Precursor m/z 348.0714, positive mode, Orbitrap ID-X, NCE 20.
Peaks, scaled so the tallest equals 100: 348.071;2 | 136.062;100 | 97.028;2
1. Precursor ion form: [M+H]+
2. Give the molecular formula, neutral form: C10H14N5O7P
3. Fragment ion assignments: 136.062 C5H6N5+
4. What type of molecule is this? Purine ribonucleotides
5. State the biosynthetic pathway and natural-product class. Carbohydrates / Nucleosides
6. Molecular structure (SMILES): Nc1ncnc2c1ncn2C1OC(COP(=O)(O)O)C(O)C1O
7. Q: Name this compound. 5'-adenylic acid
8. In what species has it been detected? Homo sapiens, Caenorhabditis elegans, Phaseolus vulgaris and others
